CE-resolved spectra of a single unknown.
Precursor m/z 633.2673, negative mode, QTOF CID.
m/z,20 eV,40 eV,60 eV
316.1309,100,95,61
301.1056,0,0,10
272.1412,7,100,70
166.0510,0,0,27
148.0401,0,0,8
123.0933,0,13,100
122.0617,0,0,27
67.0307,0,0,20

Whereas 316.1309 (C16H18N3O4-) is the most intense fragment under gentle conditions, 123.0933 (C7H11N2-) prevails under harsh ones.
{"adduct": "[2M-H]-", "fragments": "316.1309 C16H18N3O4-, 272.1412 C15H18N3O2-, 166.0510 C8H8NO3-, 123.0933 C7H11N2-, 122.0617 C7H8NO-, 67.0307 C3H3N2-", "formula": "C16H19N3O4", "smiles": "COc1cc(NC(=O)c2cnn(C(C)(C)C)c2)ccc1C(=O)O"}
